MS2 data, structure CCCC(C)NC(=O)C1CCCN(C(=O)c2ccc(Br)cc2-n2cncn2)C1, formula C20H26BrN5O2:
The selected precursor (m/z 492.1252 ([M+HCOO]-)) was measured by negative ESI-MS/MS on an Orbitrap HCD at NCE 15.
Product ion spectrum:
mz,intensity,formula
44.998,100,
197.165,12,C11H21N2O-
446.120,11,C20H25BrN5O2-
